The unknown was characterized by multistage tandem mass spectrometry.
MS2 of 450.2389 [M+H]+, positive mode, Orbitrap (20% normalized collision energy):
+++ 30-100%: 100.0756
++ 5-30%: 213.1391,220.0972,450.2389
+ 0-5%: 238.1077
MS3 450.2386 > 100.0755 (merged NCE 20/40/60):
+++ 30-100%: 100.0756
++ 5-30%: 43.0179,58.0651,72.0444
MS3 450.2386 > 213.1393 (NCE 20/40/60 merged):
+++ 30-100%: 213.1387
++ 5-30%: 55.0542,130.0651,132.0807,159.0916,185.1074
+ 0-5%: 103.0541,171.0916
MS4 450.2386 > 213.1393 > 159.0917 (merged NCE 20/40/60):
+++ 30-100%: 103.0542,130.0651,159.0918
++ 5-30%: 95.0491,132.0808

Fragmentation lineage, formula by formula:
C26H32N3O4+ -(C21H22N2O3)-> C5H10NO+
C26H32N3O4+ -(C12H15NO4)-> C14H17N2+ -(C4H6)-> C10H11N2+
Q: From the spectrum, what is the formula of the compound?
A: C26H31N3O4
Q: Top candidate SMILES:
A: CC(=O)NCCCOc1ccc(C(=O)N2CCC(N3C(=O)CCc4ccccc43)CC2)cc1
